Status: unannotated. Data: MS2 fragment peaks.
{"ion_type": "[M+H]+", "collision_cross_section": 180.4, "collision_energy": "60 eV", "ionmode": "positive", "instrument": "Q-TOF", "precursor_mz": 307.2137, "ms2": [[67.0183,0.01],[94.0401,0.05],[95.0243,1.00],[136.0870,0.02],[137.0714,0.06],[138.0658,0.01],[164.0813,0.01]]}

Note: [M+H]+ assumed; M = 307.2137 - 1.0073 = 306.2064 Da.
Even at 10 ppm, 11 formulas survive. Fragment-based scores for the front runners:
C9H26N10S +0.5 ppm, 6%
C14H31N2O3P -2.6 ppm, 6%
C16H26N4O2 +2.8 ppm, 100%
C15H31ClN2O2 -3.2 ppm, 6%
C11H27ClN8 +5.6 ppm, 92%
Assigned: C16H26N4O2; ppm error +2.8; rings + double bonds 6.
Fragment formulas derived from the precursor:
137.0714 C7H9N2O+, loss of C9H18N2O
95.0243 C4H3N2O+, loss of C12H24N2O
94.0401 C4H4N3+, loss of C12H23NO2
Top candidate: 1-(oxan-4-yl)-4-[1-(propan-2-yl)-1H-pyrazole-3-carbonyl]piperazine, C16H26N4O2, SMILES CC(C)n1ccc(C(=O)N2CCN(C3CCOCC3)CC2)n1
